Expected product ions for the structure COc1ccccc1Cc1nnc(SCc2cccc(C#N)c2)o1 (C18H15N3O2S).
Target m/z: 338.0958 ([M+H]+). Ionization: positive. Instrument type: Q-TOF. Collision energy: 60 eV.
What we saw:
       m/z  Rel. Int.        Ion
   89.0392         53      C7H5+
   90.0344          3
   91.0549         18      C7H7+
  116.0499        100     C8H6N+
  121.0655          3     C8H9O+
  178.0781          2
  190.0658          5
  191.0728          4
